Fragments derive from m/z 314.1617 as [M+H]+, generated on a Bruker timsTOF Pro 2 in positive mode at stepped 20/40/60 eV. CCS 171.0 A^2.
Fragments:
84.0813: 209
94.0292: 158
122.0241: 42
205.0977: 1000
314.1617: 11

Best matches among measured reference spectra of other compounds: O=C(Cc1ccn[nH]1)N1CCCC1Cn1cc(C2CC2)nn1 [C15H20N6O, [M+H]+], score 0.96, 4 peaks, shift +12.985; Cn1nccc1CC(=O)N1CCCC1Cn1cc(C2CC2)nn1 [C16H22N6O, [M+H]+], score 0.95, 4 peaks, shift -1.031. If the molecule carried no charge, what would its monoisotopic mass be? 313.1539. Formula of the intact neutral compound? C16H19N5O2. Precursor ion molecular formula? C16H20N5O2+. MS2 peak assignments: 205.0977 C11H13N2O2+, 122.0241 C6H4NO2+, 94.0292 C5H4NO+, 84.0813 C5H10N+. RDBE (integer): 10. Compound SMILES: O=C(c1ncccc1O)N1CCCC1Cn1cc(C2CC2)nn1.
